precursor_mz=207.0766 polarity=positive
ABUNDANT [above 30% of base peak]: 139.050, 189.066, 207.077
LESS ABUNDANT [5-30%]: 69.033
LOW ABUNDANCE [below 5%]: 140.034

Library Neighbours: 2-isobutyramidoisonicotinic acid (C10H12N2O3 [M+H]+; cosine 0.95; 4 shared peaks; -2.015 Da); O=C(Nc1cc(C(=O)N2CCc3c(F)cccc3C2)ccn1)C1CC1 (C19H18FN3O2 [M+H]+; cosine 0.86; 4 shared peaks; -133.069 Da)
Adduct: [M+H]+
Neutral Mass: 206.0691
Formula: C10H10N2O3
Precursor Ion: C10H11N2O3+
Neutral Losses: H2O (water) to 189.066
Smiles: n1ccc(C(=O)O)cc1NC(=O)C1CC1
Instrument: Orbitrap ID-X
Collision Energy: NCE 20
